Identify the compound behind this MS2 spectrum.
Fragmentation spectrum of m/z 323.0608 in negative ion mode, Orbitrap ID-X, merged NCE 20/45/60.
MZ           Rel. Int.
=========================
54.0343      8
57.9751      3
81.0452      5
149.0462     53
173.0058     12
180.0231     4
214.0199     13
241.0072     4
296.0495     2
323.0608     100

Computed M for [M-H]-: 323.0608 + 1.0073 = 324.0681
Candidates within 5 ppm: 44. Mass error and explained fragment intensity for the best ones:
C16H12N4O2S -0.1 ppm, 100%
C8H14ClFN8OS -0.9 ppm, 100%
C13H13FN4O3S -3.6 ppm, 100%
Tied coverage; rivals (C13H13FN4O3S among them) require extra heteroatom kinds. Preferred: C16H12N4O2S, -0.1 ppm, RDBE 13.
Fragments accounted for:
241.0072 C12H5N2O2S-, loss of C4H6N2
214.0199 C11H6N2OS-, loss of C5H5N2O
81.0452 C4H5N2-, loss of C12H6N2O2S
Annotation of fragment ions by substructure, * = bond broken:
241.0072 *C(=O)Nc1nc(-c2cc3ccccc3o2)cs1
214.0199 *Nc1nc(-c2cc3ccccc3o2)cs1
81.0452 *c1ccnn1C
Conclusion: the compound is Cn1nccc1C(=O)Nc1nc(-c2cc3ccccc3o2)cs1, formula C16H12N4O2S.
